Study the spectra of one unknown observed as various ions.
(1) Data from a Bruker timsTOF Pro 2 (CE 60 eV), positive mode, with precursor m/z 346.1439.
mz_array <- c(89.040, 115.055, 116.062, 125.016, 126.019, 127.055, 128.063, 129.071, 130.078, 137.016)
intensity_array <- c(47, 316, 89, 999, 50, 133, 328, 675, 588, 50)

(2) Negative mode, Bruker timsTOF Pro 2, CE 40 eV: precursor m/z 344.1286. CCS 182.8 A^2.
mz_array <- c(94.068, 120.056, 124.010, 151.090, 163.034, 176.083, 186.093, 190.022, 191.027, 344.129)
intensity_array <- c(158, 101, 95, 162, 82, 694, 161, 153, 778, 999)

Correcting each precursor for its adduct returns 345.1366 from 346.1439 as [M+H]+; 345.1359 from 344.1286 as [M-H]-.
1. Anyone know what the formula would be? C17H20ClN5O
2. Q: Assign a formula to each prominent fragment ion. from the [M+H]+ precursor, 130.078 C10H10+, 129.071 C10H9+, 128.063 C10H8+, 125.016 C7H6Cl+, 115.055 C9H7+
3. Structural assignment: O=C(N1CCCC(c2nnn[nH]2)C1)C1(Cc2ccccc2Cl)CC1
4. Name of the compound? 1-{1-[(2-chlorophenyl)methyl]cyclopropanecarbonyl}-3-(1H-1,2,3,4-tetrazol-5-yl)piperidine
